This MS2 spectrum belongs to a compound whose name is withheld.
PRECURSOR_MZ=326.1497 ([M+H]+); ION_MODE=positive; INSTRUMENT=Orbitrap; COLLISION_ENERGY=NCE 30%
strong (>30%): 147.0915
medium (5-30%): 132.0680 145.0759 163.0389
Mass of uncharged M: 325.1426. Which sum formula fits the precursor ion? C18H20N3O3+. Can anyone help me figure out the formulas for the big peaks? 163.0389 C9H7O3+, 147.0915 C9H11N2+, 145.0759 C9H9N2+. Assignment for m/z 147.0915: C9H11N2+. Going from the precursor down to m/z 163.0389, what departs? C9H13N3. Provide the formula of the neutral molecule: C18H19N3O3. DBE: 11. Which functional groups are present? carboxylic acid, amide, benzene ring, pyrimidine. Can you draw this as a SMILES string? Cc1ccnc(C(NC(=O)c2ccc(CC(=O)O)cc2)C2CC2)n1.
